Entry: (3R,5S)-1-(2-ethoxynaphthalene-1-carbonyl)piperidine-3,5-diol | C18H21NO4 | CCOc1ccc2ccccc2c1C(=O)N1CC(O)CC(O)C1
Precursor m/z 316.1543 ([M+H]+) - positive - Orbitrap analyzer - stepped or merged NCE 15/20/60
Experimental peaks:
abundant, >30%: m/z 199.0753 [C13H11O2+],171.0442 [C11H7O2+]
less abundant, 5-30%: m/z 143.0492 [C10H7O+],115.0544 [C9H7+]
low abundance, <5%: m/z 316.1548 [C18H22NO4+],181.0649 [C13H9O+],100.0755 [C5H10NO+]
